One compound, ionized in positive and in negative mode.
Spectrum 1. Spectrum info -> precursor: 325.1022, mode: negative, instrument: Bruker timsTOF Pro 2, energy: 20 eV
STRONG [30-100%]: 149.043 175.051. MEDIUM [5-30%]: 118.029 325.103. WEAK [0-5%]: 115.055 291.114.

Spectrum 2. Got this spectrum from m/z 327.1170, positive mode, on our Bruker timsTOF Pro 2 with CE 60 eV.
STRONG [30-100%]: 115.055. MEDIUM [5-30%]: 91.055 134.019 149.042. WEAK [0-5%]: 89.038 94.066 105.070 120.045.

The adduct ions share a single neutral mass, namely 326.1095 from 325.1022 as [M-H]-; 326.1097 from 327.1170 as [M+H]+.
Write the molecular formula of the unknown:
C18H18N2O2S
Main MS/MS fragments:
from the [M-H]- precursor, 175.051 C9H7N2O2-; 149.043 C9H9S-; 118.029 C7H4NO-
Enter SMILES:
CNC(=O)c1cccc(NC(=O)C2SCCc3ccccc32)c1
